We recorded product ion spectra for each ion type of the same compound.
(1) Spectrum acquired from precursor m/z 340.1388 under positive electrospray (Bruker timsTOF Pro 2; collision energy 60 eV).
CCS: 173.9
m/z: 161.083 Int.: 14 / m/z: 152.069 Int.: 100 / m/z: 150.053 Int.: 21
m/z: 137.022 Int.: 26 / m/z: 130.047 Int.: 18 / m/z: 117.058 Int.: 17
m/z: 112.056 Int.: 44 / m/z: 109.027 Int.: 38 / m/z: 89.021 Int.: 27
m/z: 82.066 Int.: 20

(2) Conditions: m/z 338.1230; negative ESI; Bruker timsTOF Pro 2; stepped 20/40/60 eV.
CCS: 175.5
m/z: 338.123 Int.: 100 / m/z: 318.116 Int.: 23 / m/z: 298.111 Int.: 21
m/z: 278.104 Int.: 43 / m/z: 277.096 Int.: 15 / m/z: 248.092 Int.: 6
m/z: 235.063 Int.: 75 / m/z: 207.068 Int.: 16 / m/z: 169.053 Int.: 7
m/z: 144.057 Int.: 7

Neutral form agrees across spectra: 339.1315 from 340.1388 as [M+H]+, 339.1303 from 338.1230 as [M-H]-.
- Chemical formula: C15H16F3N5O
- Label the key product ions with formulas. from the [M+H]+ precursor, 152.069 C6H9F3N+, 150.053 C6H7F3N+, 137.022 C5H4F3O+, 109.027 C4H4F3+, 89.021 C4H3F2+
- Proposed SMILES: CN1CC(C(=O)Nc2c[nH]nc2-c2ccccn2)C(C(F)(F)F)C1
- Which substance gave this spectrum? (3S,4S)-1-methyl-N-[3-(pyridin-2-yl)-1H-pyrazol-4-yl]-4-(trifluoromethyl)pyrrolidine-3-carboxamide
